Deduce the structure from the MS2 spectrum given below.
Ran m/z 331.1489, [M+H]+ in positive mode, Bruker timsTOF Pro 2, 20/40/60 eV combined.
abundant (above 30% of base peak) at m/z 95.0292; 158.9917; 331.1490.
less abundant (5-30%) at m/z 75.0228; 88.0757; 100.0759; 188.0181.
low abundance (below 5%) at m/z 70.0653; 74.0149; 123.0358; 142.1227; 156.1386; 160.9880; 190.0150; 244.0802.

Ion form [M+H]+; neutral M computed as 331.1489 - 1.0073 = 330.1416.
10 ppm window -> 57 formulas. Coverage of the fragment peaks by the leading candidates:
C13H17F3N6O +0.1 ppm, 77%
C15H23FN2O3S +0.9 ppm, 98%
C16H16F2N6 +3.6 ppm, 58%
C10H18N8O5 +4.9 ppm, 57%
The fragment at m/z 158.9917 argues against C13H17F3N6O, since only C15H23FN2O3S gives a fit, namely C6H4FO2S+.
Scoring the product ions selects C15H23FN2O3S (mass error +0.9 ppm, RDBE 5).
Annotated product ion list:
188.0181 C7H7FNO2S+, loss of C8H17NO
158.9917 C6H4FO2S+, loss of C9H20N2O
156.1386 C9H18NO+, loss of C6H6FNO2S
100.0759 C5H10NO+, loss of C10H14FNO2S; methylene-morpholinium
95.0292 C6H4F+, loss of C9H20N2O3S
88.0757 C4H10NO+, loss of C11H14FNO2S
75.0228 C6H3+, loss of C9H21FN2O3S
70.0653 C4H8N+, loss of C11H16FNO3S
The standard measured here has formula C15H23FN2O3S and structure CC(C)C(CNS(=O)(=O)c1cccc(F)c1)N1CCOCC1.
